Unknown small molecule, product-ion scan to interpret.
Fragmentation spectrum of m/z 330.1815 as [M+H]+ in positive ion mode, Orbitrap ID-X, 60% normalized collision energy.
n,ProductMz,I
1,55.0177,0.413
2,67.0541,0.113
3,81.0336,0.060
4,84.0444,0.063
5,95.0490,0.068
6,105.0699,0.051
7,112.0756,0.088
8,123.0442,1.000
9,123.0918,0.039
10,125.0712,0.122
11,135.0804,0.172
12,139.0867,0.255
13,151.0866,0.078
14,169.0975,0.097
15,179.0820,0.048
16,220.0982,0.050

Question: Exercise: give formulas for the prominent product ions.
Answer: 139.0867 C7H11N2O+; 135.0804 C9H11O+; 125.0712 C6H9N2O+; 67.0541 C5H7+; 55.0177 C3H3O+
Question: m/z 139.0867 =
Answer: C7H11N2O+
Question: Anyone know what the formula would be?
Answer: C18H23N3O3
Question: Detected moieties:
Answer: amide; methoxy; benzene ring; pyrimidine
Question: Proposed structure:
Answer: COc1cccc(CCNC(=O)Cn2cnc(C(C)C)cc2=O)c1
